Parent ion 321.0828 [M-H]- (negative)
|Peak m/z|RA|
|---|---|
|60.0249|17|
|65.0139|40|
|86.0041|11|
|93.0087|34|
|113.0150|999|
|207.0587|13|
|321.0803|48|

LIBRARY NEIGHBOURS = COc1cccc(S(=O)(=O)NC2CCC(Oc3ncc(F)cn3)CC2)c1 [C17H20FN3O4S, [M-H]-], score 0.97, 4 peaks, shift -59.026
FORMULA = C14H15FN4O2S
FRAGMENTS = 65.0139 C3HN2-
RDBE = 9
SMILES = O=C(Nc1cccs1)N1CCCC(Oc2ncc(F)cn2)C1
INSTRUMENT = Orbitrap ID-X
COLLISION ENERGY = merged NCE 15/20/60
